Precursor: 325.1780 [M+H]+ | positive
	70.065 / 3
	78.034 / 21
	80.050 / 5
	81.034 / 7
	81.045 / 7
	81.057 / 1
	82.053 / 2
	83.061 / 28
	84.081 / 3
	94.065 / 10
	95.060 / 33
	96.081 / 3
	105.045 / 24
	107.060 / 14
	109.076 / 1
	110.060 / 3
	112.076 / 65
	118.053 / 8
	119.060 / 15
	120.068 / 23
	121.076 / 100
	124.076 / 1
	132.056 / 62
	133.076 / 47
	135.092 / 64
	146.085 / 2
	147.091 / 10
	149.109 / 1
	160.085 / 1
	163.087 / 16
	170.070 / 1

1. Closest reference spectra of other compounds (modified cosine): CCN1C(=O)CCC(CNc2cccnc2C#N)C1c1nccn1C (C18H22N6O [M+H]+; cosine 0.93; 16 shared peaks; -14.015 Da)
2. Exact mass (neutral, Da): 324.1699
3. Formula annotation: C17H20N6O
4. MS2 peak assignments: 135.092 C8H11N2+; 133.076 C8H9N2+; 132.056 C7H6N3+; 121.076 C7H9N2+; 112.076 C6H10NO+; 105.045 C6H5N2+; 95.060 C5H7N2+; 83.061 C4H7N2+
5. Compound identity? 3-({[(2S,3R)-1-methyl-2-(1-methyl-1H-imidazol-2-yl)-6-oxopiperidin-3-yl]methyl}amino)pyridine-4-carbonitrile
6. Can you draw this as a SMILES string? CN1C(=O)CCC(CNc2cnccc2C#N)C1c1nccn1C
7. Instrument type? Bruker timsTOF Pro 2
8. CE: 60 eV
9. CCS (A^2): 175.5
